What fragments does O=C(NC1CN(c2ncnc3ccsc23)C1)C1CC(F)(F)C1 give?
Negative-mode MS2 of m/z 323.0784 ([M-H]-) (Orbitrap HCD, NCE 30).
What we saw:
m/z 41.9980: 0.18; m/z 93.0340: 0.05; m/z 94.0292: 0.18; m/z 114.0354: 0.08; m/z 120.0448: 0.43; m/z 140.0510: 0.18; m/z 150.0123: 1.00; m/z 176.0279: 0.04; m/z 231.0336: 0.07; m/z 249.0440: 0.03; m/z 283.0649: 0.27; m/z 303.0712: 0.89
